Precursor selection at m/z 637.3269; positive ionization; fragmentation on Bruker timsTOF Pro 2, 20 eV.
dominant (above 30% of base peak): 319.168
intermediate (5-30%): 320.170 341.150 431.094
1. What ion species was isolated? [2M+H]+
2. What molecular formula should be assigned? C15H19FN6O
3. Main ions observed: 319.168 C15H20FN6O+
